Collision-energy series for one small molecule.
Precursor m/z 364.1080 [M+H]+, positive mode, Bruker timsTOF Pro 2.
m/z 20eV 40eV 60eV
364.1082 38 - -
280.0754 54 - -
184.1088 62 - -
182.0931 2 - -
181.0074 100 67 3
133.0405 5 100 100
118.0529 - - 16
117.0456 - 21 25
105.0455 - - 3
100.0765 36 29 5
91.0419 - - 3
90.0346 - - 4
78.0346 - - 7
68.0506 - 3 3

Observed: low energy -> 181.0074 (C7H5N2O2S+) base peak; high energy -> 133.0405 (C7H5N2O+) base peak.
Assigned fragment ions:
280.0754 C12H14N3O3S+, 184.1088 C8H14N3O2+, 181.0074 C7H5N2O2S+, 133.0405 C7H5N2O+, 118.0529 C7H6N2+, 117.0456 C7H5N2+, 100.0765 C5H10NO+
Give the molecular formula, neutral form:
C15H17N5O4S
Can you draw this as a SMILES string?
[nH]1cc(S(=O)(=O)N2CC(OC)CC2c2nc(C)no2)c2cccnc12
Identify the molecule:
5-[(2R,4S)-4-methoxy-1-{1H-pyrrolo[2,3-b]pyridine-3-sulfonyl}pyrrolidin-2-yl]-3-methyl-1,2,4-oxadiazole
